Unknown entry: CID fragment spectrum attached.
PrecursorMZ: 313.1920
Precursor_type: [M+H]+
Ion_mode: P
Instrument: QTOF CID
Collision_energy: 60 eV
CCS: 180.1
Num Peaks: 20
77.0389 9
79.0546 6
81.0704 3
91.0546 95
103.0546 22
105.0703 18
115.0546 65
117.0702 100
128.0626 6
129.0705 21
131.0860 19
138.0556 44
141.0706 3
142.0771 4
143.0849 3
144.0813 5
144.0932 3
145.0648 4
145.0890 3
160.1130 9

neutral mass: 312.1838
precursor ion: C19H25N2O2+
diagnostic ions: 77.0389 = phenyl
formula: C19H24N2O2
smiles: CC(C)c1cc(C(=O)N2CCC(C)(c3ccccc3)CC2)no1
name: 4-methyl-4-phenyl-1-[5-(propan-2-yl)-1,2-oxazole-3-carbonyl]piperidine
